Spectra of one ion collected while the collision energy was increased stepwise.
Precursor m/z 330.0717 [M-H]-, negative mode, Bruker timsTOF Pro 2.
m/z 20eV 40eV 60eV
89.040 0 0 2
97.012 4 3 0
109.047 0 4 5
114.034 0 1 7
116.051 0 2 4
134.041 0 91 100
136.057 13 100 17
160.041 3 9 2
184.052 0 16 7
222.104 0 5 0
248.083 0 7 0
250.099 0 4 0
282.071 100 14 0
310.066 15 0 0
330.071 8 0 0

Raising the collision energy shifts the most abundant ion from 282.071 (C15H12N3OS-) to 134.041 (C8H5FN-).
Q: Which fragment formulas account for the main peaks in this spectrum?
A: 310.066 C16H12N3O2S-; 282.071 C15H12N3OS-; 136.057 C8H7FN-; 134.041 C8H5FN-
Q: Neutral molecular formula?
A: C16H14FN3O2S
Q: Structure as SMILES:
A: O=C(Nc1nc(C2CC2)cs1)C(=O)N1CCc2cccc(F)c21
